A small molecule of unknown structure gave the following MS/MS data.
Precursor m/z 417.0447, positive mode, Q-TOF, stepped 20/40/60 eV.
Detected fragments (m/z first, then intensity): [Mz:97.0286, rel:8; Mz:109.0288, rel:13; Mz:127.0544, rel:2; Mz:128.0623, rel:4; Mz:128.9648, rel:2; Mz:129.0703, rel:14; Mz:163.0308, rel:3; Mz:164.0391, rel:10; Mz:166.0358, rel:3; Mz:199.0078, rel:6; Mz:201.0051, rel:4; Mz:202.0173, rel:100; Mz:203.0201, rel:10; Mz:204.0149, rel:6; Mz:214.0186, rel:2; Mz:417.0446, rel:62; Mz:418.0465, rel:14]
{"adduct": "[M+H]+", "formula": "C17H18Cl2N2O4S", "smiles": "CNS(=O)(=O)c1cc(C(=O)N2CCc3c(Cl)cc(Cl)cc3C2C)c(C)o1"}
